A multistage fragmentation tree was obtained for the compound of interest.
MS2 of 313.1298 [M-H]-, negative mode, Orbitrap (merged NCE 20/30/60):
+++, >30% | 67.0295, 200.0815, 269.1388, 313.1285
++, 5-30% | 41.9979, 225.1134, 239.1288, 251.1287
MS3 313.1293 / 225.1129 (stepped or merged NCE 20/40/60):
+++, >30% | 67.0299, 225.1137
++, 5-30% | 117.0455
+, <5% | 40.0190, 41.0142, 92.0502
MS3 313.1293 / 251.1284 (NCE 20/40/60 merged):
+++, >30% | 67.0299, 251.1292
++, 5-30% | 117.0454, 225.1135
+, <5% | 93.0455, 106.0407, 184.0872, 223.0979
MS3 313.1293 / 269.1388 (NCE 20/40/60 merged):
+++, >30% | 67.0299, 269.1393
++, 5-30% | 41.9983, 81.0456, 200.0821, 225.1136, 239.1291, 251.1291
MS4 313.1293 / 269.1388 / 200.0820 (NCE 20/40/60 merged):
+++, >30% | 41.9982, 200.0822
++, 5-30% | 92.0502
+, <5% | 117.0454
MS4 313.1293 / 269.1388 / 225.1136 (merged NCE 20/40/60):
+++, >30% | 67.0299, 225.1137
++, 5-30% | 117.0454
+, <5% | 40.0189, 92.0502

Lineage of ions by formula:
C16H17N4O3-, minus C3H4O3 gives C13H13N4-
C16H17N4O3-, minus CH2O3 gives C15H15N4-
C16H17N4O3-, minus CO2 gives C15H17N4O-, minus C4H7N gives C11H10N3O-
C16H17N4O3-, minus CO2 gives C15H17N4O-, minus C2H4O gives C13H13N4-
1. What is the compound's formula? C16H18N4O3
2. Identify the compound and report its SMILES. Cc1cc(Nc2ccccc2C(=O)O)nc(N2CCOCC2)n1
